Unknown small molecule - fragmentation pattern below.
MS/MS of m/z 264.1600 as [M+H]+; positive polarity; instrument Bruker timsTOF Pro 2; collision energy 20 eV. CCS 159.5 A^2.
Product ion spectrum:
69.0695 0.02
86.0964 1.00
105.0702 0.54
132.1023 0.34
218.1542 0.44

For [M+H]+ the neutral molecule weighs 264.1600 - 1.0073 = 263.1527.
Within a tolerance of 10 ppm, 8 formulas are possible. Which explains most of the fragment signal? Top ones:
C12H22FNO4 -2.1 ppm, 77%
C15H21NO3 +2.2 ppm, 100%
C9H22N5O2P +6.1 ppm, 77%
C13H18FN5 -7.2 ppm, 86%
C8H18FN7O2 +8.1 ppm, 77%
The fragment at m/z 132.1023 argues against C13H18FN5, since only C15H21NO3 gives a fit, namely C6H14NO2+.
Assigned: C15H21NO3; ppm error +2.2; rings + double bonds 6.
Top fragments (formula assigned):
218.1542 C14H20NO+, loss of formic acid (or H2O + CO) (CH2O2)
132.1023 C6H14NO2+, loss of C9H8O
105.0702 C8H9+, loss of C7H13NO3
86.0964 C5H12N+, loss of C10H10O3
It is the C15H21NO3 compound drawn as Cc1ccccc1CC(=O)NC(C(=O)O)C(C)(C)C.
Exact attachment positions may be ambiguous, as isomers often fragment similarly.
